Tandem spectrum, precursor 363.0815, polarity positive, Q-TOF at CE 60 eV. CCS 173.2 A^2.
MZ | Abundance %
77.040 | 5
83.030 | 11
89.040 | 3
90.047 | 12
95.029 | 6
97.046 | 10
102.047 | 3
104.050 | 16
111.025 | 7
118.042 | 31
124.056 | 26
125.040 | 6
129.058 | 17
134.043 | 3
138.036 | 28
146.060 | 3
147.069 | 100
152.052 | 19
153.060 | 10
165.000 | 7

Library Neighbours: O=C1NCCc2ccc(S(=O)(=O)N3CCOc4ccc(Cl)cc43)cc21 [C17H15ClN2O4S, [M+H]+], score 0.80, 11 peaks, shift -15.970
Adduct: [M+H]+
Neutral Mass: 362.0737
Formula: C17H15FN2O4S
Smiles: O=C1NCCc2ccc(S(=O)(=O)N3CCOc4cc(F)ccc43)cc21
Name: 7-[(7-fluoro-3,4-dihydro-2H-1,4-benzoxazin-4-yl)sulfonyl]-1,2,3,4-tetrahydroisoquinolin-1-one
